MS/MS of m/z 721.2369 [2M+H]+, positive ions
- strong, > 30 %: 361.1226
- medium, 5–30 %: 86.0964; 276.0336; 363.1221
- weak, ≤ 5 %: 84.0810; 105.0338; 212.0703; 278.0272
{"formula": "C18H20N2O4S", "smiles": "O=C(Nc1cc(S(=O)(=O)N2CCCCC2)ccc1O)c1ccccc1", "instrument": "Bruker timsTOF Pro 2", "collision_energy": "40 eV", "ccs": "253.5"}
